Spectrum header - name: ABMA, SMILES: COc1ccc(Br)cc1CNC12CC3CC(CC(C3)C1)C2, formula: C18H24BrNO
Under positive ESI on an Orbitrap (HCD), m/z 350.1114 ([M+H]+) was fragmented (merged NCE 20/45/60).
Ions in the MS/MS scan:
BIG PEAKS, above 30% of base peak: m/z 135.1167 [C10H15+]
MID-SIZE PEAKS, 5-30%: m/z 79.0541 [C6H7+] 93.0697 [C7H9+] 107.0854 [C8H11+] 168.9650 [C7H6Br+] 198.9755 [C8H8BrO+] 350.1113 [C18H25BrNO+]
SMALL PEAKS, below 5%: m/z 67.0541
